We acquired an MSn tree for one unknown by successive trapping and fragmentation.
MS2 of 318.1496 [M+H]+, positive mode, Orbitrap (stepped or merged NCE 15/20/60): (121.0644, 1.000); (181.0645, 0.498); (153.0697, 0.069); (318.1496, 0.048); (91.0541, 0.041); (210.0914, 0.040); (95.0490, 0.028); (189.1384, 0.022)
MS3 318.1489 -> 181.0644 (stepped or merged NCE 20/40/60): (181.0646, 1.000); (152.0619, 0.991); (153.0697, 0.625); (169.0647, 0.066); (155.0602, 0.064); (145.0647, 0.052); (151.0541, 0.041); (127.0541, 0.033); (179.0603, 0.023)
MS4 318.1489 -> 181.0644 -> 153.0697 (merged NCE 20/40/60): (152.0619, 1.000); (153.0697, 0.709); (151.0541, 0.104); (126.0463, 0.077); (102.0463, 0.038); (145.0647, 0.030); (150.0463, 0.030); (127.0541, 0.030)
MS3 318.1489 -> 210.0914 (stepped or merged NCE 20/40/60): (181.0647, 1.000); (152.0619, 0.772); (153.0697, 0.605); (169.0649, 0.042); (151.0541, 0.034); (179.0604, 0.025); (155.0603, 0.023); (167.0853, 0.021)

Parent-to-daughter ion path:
C21H20NO2+ -(C8H11NO)-> C13H9O+ -(CO)-> C12H9+
C21H20NO2+ -(C7H8O)-> C14H12NO+
FORMULA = C21H19NO2
SMILES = COc1ccc(CNC(=O)c2ccccc2-c2ccccc2)cc1
